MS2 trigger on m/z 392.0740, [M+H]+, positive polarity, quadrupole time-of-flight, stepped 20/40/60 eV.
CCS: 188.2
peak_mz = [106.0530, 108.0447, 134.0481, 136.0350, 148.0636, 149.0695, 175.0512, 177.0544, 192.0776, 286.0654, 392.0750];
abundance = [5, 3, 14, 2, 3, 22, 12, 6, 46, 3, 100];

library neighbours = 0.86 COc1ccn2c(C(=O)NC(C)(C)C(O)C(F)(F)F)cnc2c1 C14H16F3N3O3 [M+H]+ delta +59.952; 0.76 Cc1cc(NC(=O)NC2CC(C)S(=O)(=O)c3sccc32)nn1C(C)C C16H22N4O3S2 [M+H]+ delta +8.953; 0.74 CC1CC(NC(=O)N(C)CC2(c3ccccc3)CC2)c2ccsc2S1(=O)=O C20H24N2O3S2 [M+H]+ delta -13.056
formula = C17H17N3O4S2
precursor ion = C17H18N3O4S2+
fragments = 192.0776 C9H10N3O2+; 175.0512 C9H7N2O2+; 149.0695 C8H9N2O+; 148.0636 C8H8N2O+; 134.0481 C7H6N2O+; 106.0530 C6H6N2+
rdbe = 11
groups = amide, sulfone, methoxy, pyridine, thiophene, imidazole
smiles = COc1ccn2c(C(=O)NC3CC(C)S(=O)(=O)c4sccc43)cnc2c1
